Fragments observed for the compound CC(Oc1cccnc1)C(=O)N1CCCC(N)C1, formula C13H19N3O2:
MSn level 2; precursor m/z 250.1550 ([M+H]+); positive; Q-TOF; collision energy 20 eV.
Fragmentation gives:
Abundant, over 30%: 96.0453 [C5H6NO+] 138.0923 [C8H12NO+] 155.1188 [C8H15N2O+] 250.1558 [C13H20N3O2+]. Less abundant, 5 to 30%: 82.0662 [C5H8N+] 84.0821 [C5H10N+] 99.0928 [C5H11N2+] 110.0970 [C7H12N+] 122.0609 [C7H8NO+] 127.1240 [C7H15N2+] 233.1289 [C13H17N2O2+]. Low abundance, up to 5%: 215.1179 [C13H15N2O+].
CCS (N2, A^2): 157.4
